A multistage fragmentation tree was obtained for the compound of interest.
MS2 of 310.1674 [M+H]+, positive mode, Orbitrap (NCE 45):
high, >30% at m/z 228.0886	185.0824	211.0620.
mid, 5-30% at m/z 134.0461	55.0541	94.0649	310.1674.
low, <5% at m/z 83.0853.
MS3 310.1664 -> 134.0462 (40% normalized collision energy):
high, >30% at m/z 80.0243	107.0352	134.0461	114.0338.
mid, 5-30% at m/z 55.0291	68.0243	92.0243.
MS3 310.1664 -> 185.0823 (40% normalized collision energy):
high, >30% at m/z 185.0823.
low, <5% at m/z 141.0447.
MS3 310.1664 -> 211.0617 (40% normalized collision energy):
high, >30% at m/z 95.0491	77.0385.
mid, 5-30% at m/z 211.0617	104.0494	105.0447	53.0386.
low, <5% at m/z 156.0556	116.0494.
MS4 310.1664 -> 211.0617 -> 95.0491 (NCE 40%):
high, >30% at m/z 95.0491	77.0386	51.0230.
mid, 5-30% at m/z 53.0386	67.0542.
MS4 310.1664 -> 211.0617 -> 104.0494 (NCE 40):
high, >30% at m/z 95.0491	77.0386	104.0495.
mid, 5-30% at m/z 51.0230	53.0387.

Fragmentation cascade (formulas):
C17H20N5O+ -(C12H16O)-> C5H4N5+
C17H20N5O+ -(C7H11NO)-> C10H9N4+
C17H20N5O+ -(C6H13N)-> C11H7N4O+ -(C5N4)-> C6H7O+
Which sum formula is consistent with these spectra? C17H19N5O. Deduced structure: c1ccc(Oc2nc(NC3CCCCC3)c3[nH]cnc3n2)cc1.
